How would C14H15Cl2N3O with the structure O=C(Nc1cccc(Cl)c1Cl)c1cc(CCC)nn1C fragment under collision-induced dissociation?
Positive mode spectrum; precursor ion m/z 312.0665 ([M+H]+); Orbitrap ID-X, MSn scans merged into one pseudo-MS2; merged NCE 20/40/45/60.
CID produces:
312.0663	999
83.0602	343
125.1072	333
159.9715	216
132.9605	142
151.0865	125
187.9665	66
72.9838	56
81.0446	53
96.0681	47
95.0603	38
125.0025	36
82.9449	26
123.9947	21
